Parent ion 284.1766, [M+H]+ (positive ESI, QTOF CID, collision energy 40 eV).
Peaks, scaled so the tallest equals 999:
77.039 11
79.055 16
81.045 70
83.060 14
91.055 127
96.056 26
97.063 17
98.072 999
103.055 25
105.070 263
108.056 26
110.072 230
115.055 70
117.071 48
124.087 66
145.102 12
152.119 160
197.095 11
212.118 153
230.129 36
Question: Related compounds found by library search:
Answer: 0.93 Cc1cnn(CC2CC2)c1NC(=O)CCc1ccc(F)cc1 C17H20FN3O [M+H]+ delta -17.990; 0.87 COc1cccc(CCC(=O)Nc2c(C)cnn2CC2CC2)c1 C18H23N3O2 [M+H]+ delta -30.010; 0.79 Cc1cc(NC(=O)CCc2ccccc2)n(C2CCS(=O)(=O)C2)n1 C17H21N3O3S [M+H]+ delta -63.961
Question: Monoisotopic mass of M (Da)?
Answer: 283.1685
Question: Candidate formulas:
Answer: C17H21N3O (+3.0 ppm), C16H26ClNO (-3.4 ppm), C7H19F2N9O (+4.5 ppm); 14 CHNOPSFCl formulas within 10 ppm
Question: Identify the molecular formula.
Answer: C17H21N3O
Question: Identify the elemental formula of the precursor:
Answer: C17H22N3O+
Question: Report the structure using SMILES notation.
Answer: n1(CC2CC2)ncc(C)c1NC(=O)CCc1ccccc1
